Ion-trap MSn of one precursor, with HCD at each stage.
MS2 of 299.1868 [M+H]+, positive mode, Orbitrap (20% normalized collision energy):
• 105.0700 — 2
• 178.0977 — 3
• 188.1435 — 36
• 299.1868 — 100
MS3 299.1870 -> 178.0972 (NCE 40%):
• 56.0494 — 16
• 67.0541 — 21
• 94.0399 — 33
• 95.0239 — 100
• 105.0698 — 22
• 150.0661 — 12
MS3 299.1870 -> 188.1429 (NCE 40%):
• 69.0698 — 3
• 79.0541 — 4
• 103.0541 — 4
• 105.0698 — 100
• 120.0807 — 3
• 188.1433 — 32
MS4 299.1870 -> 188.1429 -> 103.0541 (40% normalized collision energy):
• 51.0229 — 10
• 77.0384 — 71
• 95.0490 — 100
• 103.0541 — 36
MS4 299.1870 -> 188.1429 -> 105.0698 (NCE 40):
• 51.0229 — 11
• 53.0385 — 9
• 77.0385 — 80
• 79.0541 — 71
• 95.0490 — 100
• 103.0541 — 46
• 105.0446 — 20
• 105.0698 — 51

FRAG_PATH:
C17H23N4O+ -(C8H11N)-> C9H12N3O+
C17H23N4O+ -(C4H5N3O)-> C13H18N+ -(C5H11N)-> C8H7+
C17H23N4O+ -(C4H5N3O)-> C13H18N+ -(C5H9N)-> C8H9+
1. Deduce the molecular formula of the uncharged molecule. C17H22N4O
2. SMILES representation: O=C(NC1CCN(CCc2ccccc2)CC1)c1ccn[nH]1
